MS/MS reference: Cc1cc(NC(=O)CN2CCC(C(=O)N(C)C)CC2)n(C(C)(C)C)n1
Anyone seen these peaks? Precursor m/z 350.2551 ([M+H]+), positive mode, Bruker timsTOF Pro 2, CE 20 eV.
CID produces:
strong (>30%): 294.1928 [C14H24N5O2+]
medium (5-30%): 169.1341 [C9H17N2O+] 249.1354 [C12H17N4O2+] 350.2564 [C18H32N5O2+]
